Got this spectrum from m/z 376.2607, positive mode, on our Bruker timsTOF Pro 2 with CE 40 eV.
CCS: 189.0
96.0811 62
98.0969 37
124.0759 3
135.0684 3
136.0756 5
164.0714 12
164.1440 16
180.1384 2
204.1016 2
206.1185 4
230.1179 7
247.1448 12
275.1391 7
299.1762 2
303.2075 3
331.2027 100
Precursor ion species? [M+H]+
Formulas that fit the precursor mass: C20H38ClNO3 (-1.6 ppm), C21H33N3O3 (+3.3 ppm), C18H35ClFN5 (-8.2 ppm); 21 CHNOPSFCl formulas within 10 ppm
Chemical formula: C21H33N3O3
Which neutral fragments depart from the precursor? C2H7N (dimethylamine or ethylamine) to 331.2027
functional_groups: amide, methoxy, aniline nitrogen, benzene ring, piperidine
Structure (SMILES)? COc1ccc(C(=O)N(C)C)cc1NCC1CCN(C(=O)CC(C)C)CC1
